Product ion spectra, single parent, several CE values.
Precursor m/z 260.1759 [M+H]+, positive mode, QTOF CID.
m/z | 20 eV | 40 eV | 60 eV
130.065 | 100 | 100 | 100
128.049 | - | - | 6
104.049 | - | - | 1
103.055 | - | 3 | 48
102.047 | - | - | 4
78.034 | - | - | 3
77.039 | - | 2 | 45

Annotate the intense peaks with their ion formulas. 130.065 C9H8N+, 77.039 C6H5+
What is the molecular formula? C15H21N3O
Structure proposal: CN1CCOC(CNCc2cccc3[nH]ccc23)C1
Library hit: [(1H-indol-4-yl)methyl][(4-methylmorpholin-2-yl)methyl]amine
